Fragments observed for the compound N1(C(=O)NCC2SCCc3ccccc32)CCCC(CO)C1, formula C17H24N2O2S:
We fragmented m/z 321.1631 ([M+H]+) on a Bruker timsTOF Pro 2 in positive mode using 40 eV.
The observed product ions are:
ion 79.0540: 13 C6H7+; ion 81.0698: 39 C6H9+; ion 88.0391: 56
ion 98.0969: 54 C6H12N+; ion 116.1072: 41 C6H14NO+; ion 129.0702: 64 C10H9+
ion 142.0868: 37 C7H12NO2+; ion 163.0579: 100 C10H11S+
CCS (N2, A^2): 175.0
